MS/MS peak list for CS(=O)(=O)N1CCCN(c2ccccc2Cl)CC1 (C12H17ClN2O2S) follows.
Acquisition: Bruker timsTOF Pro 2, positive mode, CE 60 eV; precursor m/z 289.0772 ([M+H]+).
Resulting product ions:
mz,intensity,formula
118.065,68,C8H8N+
132.080,41,C9H10N+
138.011,67,C7H5ClN+
140.026,34,C7H7ClN+
153.034,53,
154.042,33,C8H9ClN+
168.058,100,C9H11ClN+
Collision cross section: 154.9
